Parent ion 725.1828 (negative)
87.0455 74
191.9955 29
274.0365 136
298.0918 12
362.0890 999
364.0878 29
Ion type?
[2M-H]-
Suggest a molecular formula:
C15H19F2NO5S
Common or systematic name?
2-[1-(3,5-difluorobenzenesulfonyl)-4-hydroxypiperidin-4-yl]-2-methylpropanoic acid
In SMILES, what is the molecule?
CC(C)(C(=O)O)C1(O)CCN(S(=O)(=O)c2cc(F)cc(F)c2)CC1
Instrument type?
Bruker timsTOF Pro 2
CE:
stepped 20/40/60 eV
Collision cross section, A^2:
252.7
